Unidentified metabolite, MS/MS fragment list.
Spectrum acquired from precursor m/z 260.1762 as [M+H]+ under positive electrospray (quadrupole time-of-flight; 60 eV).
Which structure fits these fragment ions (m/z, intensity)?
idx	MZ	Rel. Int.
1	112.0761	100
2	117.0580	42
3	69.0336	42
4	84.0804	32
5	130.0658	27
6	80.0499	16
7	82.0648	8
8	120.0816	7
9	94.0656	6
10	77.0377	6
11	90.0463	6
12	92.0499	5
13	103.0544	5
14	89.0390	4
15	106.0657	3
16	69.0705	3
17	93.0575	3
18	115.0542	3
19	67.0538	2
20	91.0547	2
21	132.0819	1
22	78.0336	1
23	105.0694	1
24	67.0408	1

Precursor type [M+H]+; M(neutral) = 260.1762 - 1.0073 = 259.1689 Da.
Searched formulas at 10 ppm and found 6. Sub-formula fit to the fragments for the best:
C15H21N3O +1.8 ppm, 84%
C12H22FN3O2 -2.6 ppm, 54%
C13H26NO2P -4.6 ppm, 52%
C14H26ClNO -5.3 ppm, 45%
C8H18FN9 +7.7 ppm, 38%
The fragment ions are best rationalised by C15H21N3O (delta +1.8 ppm, RDBE 7).
My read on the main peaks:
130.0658 C9H8N+, loss of C6H14N2O
117.0580 C8H7N+, loss of C7H15N2O
112.0761 C6H10NO+, loss of C9H12N2
84.0804 C5H10N+, loss of C10H12N2O
82.0648 C5H8N+, loss of C10H14N2O
80.0499 C5H6N+, loss of C10H16N2O
69.0336 C4H5O+, loss of C11H17N3
Fragment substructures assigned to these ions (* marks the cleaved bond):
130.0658 *CCCC(*)c1cccnc1
117.0580 *CCC(*)c1cccnc1
112.0761 *CCN1CCCC1=O
84.0804 *CN1CCCC1*
Verdict: O=C1CCCN1CCN1CCCC1c1cccnc1 (formula C15H21N3O).
